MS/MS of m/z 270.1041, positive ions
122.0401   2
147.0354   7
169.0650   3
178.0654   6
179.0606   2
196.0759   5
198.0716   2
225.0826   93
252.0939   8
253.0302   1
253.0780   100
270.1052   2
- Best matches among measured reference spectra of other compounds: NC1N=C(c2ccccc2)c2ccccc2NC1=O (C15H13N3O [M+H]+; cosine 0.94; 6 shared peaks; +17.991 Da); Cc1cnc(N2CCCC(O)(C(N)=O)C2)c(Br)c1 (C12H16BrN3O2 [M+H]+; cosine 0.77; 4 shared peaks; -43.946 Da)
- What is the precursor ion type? [M+H]+
- Suggest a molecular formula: C15H12FN3O
- What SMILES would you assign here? NC1N=C(c2ccccc2)c2cccc(F)c2NC1=O
- Instrument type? Orbitrap ID-X
- Which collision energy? merged NCE 15/20/60
